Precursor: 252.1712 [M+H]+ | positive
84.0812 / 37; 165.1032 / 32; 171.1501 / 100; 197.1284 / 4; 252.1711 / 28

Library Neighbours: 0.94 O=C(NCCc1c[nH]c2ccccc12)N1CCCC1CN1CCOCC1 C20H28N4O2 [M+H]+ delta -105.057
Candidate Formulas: C13H21N3O2 (+2.2 ppm), C10H22FN3O3 (-2.4 ppm), C12H26ClNO2 (-5.1 ppm), C8H22ClN7 (+5.6 ppm); 5 CHNOPSFCl formulas within 10 ppm
Formula: C13H21N3O2
Neutral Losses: C4H9NO (morpholine) to 165.1032
Groups: tertiary amine; urea; morpholine; pyrrolidine; alkyne
Smiles: C#CCNC(=O)N1CCCC1CN1CCOCC1
Instrument: Bruker timsTOF Pro 2
Collision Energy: 20 eV
Ccs: 157.1
